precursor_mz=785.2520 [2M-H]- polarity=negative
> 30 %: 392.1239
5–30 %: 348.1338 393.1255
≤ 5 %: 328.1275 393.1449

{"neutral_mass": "393.1300", "formula": "C19H18F3N3O3", "precursor_ion": "C38H35F6N6O6-", "smiles": "O=C(O)c1cccc(C(=O)NC2CCN(c3ccc(C(F)(F)F)cn3)CC2)c1", "instrument": "Bruker timsTOF Pro 2", "collision_energy": "40 eV", "ccs": "286.6"}
